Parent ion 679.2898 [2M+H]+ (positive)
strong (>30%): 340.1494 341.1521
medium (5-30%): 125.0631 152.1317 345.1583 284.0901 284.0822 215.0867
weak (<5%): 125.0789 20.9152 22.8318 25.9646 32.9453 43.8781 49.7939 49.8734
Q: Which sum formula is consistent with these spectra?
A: C16H22FN3O2S
Q: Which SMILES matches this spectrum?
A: S(=O)(=O)(c1c(C)nn(CC(C)C)c1C)N(C)c1ccccc1F
Q: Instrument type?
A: Bruker timsTOF Pro 2
Q: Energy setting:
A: stepped 20/40/60 eV
Q: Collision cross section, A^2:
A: 244.7
